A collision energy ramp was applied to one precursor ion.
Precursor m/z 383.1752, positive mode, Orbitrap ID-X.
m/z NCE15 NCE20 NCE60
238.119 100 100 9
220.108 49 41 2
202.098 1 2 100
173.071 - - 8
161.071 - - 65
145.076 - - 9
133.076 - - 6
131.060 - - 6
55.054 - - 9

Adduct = [M+H]+
Fragments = 220.108 C11H14N3O2+, 202.098 C11H12N3O+, 161.071 C9H9N2O+
Formula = C17H26N4O4S
Smiles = c1nn2c(c1C(=O)NS(=O)(=O)C1CCCCC1)CC(CNC(C)=O)CC2
